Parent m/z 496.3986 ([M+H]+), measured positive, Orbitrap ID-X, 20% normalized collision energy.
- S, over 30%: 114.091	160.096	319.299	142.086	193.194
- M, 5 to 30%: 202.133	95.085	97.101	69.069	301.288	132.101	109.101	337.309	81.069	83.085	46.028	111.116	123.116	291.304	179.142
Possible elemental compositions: C22H50FN7O4 (+1.0 ppm), C29H53NO5 (-2.1 ppm), C25H49F4N5 (-2.2 ppm), C25H49N7O3 (+3.3 ppm), C23H51F2N7S (+3.7 ppm); 15 CHNOPSFCl formulas within 5 ppm. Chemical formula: C29H53NO5. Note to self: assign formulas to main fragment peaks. 319.299 C22H39O+; 193.194 C14H25+; 160.096 C7H14NO3+; 142.086 C7H12NO2+; 114.091 C6H12NO+; 97.101 C7H13+; 95.085 C7H11+; 69.069 C5H9+. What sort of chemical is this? Organic acids and derivatives > Carboxylic acids and derivatives > Amino acids, peptides, and analogues. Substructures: ester, lactone, long alkyl chain. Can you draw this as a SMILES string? CCCCCCCCCCCC(CC1OC(=O)C1CCCCCC)OC(=O)C(CC(C)C)NC=O. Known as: orlistat.
